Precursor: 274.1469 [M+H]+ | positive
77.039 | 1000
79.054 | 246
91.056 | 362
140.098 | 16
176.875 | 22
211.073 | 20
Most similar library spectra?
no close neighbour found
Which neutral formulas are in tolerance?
C13H23NO3S (-0.9 ppm), C11H17F2N5O (-1.8 ppm), C11H22F3NOS (+8.1 ppm), C10H22ClF2N3O (-8.5 ppm); 12 CHNOPSFCl formulas within 10 ppm
Molecular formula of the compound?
C13H23NO3S
Identify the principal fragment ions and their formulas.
91.056 C7H7+; 79.054 C6H7+; 77.039 C6H5+
Assigned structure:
O=S(=O)(CC1CCC1)NC1CCOC2(CCC2)C1
Which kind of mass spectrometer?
Bruker timsTOF Pro 2
CE:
60 eV
CCS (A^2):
160.2
